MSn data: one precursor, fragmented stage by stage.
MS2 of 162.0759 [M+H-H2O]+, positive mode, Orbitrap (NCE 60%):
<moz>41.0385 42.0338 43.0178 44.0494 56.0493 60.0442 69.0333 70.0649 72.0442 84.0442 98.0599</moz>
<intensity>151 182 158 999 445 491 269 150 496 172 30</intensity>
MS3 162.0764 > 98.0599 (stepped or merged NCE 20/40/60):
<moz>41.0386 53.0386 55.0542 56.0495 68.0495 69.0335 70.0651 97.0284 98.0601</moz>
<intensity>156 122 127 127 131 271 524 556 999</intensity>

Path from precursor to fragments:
C6H12NO4+ -(CH4O3)-> C5H8NO+
1. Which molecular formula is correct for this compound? C6H13NO5
2. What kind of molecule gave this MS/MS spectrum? Organic oxygen compounds > Organooxygen compounds > Carbohydrates and carbohydrate conjugates
3. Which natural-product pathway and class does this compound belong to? Carbohydrates / Aminosugars and aminoglycosides
4. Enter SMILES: NC(C=O)C(O)C(O)C(O)CO
